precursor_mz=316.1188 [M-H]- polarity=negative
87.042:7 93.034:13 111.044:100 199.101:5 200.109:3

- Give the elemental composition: C17H19NO5
- Annotated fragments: 199.101 C13H13NO-; 111.044 C6H7O2-; 93.034 C6H5O-
- Resolved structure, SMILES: COCc1ccc(C(=O)NC(C(=O)O)c2cccc(C)c2C)o1
- What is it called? 2-(2,3-dimethylphenyl)-2-{[5-(methoxymethyl)furan-2-yl]formamido}acetic acid
- MS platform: Bruker timsTOF Pro 2
- CE: 40 eV
- Collision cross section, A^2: 269.6
